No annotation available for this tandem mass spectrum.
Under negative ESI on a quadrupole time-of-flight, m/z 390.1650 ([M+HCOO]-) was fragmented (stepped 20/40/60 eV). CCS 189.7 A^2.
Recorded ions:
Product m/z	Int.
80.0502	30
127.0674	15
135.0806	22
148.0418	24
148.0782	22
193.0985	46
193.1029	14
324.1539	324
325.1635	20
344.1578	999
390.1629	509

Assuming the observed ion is [M+HCOO]-, M is 390.1650 - 44.9982 = 345.1668 Da.
47 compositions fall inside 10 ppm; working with C16H22F3N3O2 (+1.1 ppm; RDBE 6).
Main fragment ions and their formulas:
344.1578 C16H21F3N3O2-, loss of formic acid from the adduct (CH2O2)
193.0985 C10H13N2O2-, loss of C7H10F3NO2
Explained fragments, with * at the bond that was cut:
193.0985 *NC(=O)NCc1cccc(OCC)c1
The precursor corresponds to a C16H22F3N3O2 species with structure CCOc1cccc(CNC(=O)NC2CCN(CC(F)(F)F)C2)c1.
